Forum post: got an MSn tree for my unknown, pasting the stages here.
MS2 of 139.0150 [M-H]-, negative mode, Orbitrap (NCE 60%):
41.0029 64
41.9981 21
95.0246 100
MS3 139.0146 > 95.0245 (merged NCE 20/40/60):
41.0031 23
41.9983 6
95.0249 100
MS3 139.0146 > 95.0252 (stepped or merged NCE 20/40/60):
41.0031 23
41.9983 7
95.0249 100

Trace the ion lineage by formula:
C5H3N2O3- -(CO2)-> C4H3N2O-
C5H3N2O3- -(CO2)-> C4H3N2O-
Formula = C5H4N2O3
Smiles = O=C(O)c1cnc[nH]c1=O
